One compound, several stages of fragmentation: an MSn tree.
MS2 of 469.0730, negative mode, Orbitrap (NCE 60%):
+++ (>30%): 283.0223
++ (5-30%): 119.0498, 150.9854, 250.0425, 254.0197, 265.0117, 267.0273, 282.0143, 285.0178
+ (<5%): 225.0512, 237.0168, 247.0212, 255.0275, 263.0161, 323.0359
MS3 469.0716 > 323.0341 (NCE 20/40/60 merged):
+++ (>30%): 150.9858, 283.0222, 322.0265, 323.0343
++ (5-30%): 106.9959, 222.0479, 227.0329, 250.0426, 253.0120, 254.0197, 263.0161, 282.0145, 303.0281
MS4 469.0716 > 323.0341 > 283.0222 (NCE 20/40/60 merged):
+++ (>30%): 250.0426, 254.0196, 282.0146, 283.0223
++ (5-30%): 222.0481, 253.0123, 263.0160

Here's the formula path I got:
C25H16F3O4S- -(C3H8F2O4)-> C22H8FS-
Question: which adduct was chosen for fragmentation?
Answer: [M-H]-
Question: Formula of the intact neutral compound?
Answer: C25H17F3O4S
Question: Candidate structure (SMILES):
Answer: CC(F)(F)c1cc(F)ccc1-c1sc2cc(O)ccc2c1Oc1ccc(C=CC(=O)O)cc1
